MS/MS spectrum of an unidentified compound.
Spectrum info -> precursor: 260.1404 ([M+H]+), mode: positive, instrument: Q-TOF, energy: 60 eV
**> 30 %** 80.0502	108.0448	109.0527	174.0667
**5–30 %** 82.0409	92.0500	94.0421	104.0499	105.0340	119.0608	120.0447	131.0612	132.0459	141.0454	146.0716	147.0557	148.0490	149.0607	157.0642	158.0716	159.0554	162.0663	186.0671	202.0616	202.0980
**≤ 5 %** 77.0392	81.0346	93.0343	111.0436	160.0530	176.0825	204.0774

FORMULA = C14H17N3O2
SMILES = CCOc1ccc(Nc2nccn(CC)c2=O)cc1
NAME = 3-[(4-ethoxyphenyl)amino]-1-ethyl-1,2-dihydropyrazin-2-one
